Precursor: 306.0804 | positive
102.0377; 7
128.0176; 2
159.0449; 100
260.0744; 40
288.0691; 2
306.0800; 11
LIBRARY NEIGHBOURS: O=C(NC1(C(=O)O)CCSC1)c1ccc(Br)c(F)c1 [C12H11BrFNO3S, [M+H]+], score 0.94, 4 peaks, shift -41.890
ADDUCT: [M+H]+
FORMULA: C15H15NO4S
GROUPS: carboxylic acid; amide; thioether; benzene ring; furan
SMILES: Cc1c(C(=O)NC2(C(=O)O)CCSC2)oc2ccccc12
NAME: 3-(3-methyl-1-benzofuran-2-amido)thiolane-3-carboxylic acid
INSTRUMENT: Bruker timsTOF Pro 2
COLLISION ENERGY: 20 eV
